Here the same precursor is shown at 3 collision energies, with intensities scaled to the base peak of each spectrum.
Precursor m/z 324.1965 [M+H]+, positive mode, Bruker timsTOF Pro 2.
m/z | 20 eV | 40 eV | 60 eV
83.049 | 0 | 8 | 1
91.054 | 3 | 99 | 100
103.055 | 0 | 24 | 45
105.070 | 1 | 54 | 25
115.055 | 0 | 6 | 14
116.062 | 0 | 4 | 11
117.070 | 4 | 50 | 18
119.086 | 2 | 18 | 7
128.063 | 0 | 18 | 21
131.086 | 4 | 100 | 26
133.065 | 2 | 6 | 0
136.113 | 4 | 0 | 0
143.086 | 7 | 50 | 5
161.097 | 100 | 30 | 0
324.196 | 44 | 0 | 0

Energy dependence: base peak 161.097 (C11H13O+) at low CE -> 91.054 (C7H7+) at high CE.
Annotate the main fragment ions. 161.097 C11H13O+; 143.086 C11H11+; 131.086 C10H11+; 128.063 C10H8+; 119.086 C9H11+; 117.070 C9H9+; 116.062 C9H8+; 115.055 C9H7+
Formula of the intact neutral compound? C21H25NO2
Structure, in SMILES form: Cc1cccc(CCNC(=O)C2(c3ccccc3)CCOCC2)c1
